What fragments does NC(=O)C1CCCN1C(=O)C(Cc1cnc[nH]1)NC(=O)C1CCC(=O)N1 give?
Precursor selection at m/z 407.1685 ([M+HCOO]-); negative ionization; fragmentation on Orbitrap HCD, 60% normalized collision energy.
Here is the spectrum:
58.0293 <30>
67.0296 <31>
108.0563 <44>
124.0400 <64>
127.0508 <24>
132.0563 <42>
167.0458 <100>
263.1150 <19>
